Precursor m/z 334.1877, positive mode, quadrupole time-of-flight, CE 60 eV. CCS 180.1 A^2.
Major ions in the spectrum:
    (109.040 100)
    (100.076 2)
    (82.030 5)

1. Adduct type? [M+H]+
2. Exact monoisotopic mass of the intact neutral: 333.1801
3. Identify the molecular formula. C16H23N5O3
4. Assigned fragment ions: 109.040 C5H5N2O+, 82.030 C4H4NO+
5. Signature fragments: 100.076 = methylene-morpholinium
6. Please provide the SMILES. Cc1noc(C2C(C)OCCN2C(=O)c2cnn(C(C)C)c2C)n1
